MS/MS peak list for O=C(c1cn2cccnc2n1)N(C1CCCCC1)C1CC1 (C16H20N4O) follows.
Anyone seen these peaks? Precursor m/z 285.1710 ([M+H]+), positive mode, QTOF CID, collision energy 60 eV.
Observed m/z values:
Abundant (30-100%): [91.030, 118.041 [C6H4N3+], 146.036 [C7H4N3O+]]
Less abundant (5-30%): [145.052 [C7H5N4+]]
Low abundance (0-5%): [79.030]
